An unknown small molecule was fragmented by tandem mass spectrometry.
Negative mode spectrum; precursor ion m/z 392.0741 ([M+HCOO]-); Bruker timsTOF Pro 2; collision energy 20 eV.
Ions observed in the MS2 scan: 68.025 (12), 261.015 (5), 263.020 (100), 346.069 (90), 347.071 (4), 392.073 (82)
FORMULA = C13H13ClF3N5O
SMILES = OC1(Cn2ccnn2)CCN(c2ncc(C(F)(F)F)cc2Cl)C1
